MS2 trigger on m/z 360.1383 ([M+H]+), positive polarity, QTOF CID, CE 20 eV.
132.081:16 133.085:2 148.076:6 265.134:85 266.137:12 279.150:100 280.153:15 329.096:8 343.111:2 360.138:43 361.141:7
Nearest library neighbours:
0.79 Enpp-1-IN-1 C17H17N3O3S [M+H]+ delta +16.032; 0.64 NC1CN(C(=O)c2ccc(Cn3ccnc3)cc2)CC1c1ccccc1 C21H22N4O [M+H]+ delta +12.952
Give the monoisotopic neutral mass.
359.1304
What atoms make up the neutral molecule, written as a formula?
C18H21N3O3S
Which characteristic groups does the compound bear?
amide; aniline nitrogen; sulfonamide; benzene ring
Structure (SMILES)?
CNC(=O)c1ccc(CN2CCCc3ccc(S(N)(=O)=O)cc32)cc1
